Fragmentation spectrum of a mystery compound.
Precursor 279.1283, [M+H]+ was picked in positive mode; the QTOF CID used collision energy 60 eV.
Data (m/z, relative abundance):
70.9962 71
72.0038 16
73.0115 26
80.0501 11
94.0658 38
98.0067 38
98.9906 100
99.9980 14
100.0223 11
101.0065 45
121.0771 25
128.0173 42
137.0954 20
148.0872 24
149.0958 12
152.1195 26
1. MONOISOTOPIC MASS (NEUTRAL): 278.1201
2. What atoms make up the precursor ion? C13H19N4OS+
3. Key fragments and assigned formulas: 152.1195 C8H14N3+; 128.0173 C5H6NOS+; 121.0771 C7H9N2+; 98.9906 C4H3OS+; 98.0067 C4H4NS+
4. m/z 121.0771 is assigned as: C7H9N2+
5. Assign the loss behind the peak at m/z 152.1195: C5H5NOS
6. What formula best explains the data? C13H18N4OS
7. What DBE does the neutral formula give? 7
8. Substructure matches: methoxy, aniline nitrogen, pyrimidine
9. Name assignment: 4-ethyl-N-[(3-methoxy-1,2-thiazol-4-yl)methyl]-N,6-dimethylpyrimidin-2-amine
10. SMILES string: CCc1cc(C)nc(N(C)Cc2csnc2OC)n1
